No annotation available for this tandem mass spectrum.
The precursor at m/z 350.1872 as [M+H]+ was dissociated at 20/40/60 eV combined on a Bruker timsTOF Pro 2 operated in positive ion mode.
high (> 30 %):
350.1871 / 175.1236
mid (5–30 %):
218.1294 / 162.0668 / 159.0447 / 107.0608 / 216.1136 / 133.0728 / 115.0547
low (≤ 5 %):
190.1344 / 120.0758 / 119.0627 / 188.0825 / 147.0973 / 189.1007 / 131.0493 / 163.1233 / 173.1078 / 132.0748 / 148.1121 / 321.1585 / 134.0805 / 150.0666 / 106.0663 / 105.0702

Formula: C21H23N3O2
Smiles: O=C(NCc1ccc(N2CCCCC2)nc1)C1=Cc2ccccc2OC1
